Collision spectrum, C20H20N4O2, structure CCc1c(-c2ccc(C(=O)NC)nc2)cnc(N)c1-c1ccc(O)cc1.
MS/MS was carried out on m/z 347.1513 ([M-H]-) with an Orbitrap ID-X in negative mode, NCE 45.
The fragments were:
large [> 30 %] at m/z 290.1289 [C18H16N3O-] / 347.1497 [C20H19N4O2-] / 274.0978 [C17H12N3O-].
medium [5–30 %] at m/z 331.1187 [C19H15N4O2-] / 248.1185 [C16H14N3-] / 305.1398 [C18H17N4O-].
small [≤ 5 %] at m/z 262.1332 [C17H16N3-] / 132.0453.
